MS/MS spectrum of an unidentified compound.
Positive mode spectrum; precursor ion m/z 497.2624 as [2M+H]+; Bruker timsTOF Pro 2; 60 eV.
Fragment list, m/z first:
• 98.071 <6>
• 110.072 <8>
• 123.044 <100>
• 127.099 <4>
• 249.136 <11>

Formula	C12H16N4O2
Name	N-[(4,5-dimethyl-4H-1,2,4-triazol-3-yl)methyl]-2,4-dimethylfuran-3-carboxamide
Smiles	Cc1coc(C)c1C(=O)NCc1nnc(C)n1C
